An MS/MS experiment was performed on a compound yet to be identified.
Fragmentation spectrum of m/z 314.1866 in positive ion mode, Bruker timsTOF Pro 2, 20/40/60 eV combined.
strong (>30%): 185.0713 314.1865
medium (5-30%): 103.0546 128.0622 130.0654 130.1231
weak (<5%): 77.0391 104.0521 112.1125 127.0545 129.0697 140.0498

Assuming [M+H]+, what neutral mass results? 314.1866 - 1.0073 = 313.1793 Da.
Candidates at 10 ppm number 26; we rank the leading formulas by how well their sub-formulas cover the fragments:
C18H23N3O2 +0.9 ppm, 97%
C8H21F2N9O2 +2.2 ppm, 81%
C13H24ClN7 +3.7 ppm, 75%
Fragment-based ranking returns C18H23N3O2; error = +0.9 ppm, RDBE = 9.
Product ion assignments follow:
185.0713 C11H9N2O+, loss of C7H15NO
140.0498 C10H6N+, loss of C8H18N2O2
130.1231 C7H16NO+, loss of C11H8N2O
Identified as Cc1c(-c2ccccc2)n[nH]c1C(=O)N1CCC(CCCO)C1 (molecular formula C18H23N3O2).
